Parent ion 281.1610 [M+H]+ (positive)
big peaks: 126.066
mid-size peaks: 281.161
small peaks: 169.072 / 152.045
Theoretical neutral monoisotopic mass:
280.1535
Empirical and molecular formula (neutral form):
C13H20N4O3
Major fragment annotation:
152.045 C6H6N3O2+; 126.066 C5H8N3O+
Candidate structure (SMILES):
c1cnc(OC)nc1NC(=O)NC1CCOC(C)(C)C1
Instrument:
Orbitrap ID-X
Collision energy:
NCE 20%
